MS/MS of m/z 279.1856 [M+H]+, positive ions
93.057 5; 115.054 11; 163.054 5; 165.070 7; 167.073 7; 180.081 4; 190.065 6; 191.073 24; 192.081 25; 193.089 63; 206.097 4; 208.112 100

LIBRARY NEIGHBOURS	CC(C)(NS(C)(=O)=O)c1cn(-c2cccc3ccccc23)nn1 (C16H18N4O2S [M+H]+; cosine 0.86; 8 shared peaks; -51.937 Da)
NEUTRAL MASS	278.1783
FORMULA	C19H22N2
NEUTRAL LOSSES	C4H9N (pyrrolidine) to 208.112
SMILES	Cc1ccc(C(=CCN2CCCC2)c2ccccn2)cc1
NAME	triprolidine
INSTRUMENT	Orbitrap ID-X, MSn scans merged into one pseudo-MS2
COLLISION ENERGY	stepped or merged NCE 15/20/30/40/60
